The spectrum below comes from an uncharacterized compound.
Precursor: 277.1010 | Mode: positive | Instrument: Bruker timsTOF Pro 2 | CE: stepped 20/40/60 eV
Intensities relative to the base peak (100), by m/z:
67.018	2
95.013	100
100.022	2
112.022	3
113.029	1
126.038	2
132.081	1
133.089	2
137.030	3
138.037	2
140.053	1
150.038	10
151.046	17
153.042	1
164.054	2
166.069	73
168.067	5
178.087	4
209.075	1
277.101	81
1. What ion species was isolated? [M+H]+
2. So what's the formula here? C14H16N2O2S
3. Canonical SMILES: n1c(C)csc1C1CCCN(C(=O)c2ccoc2)C1
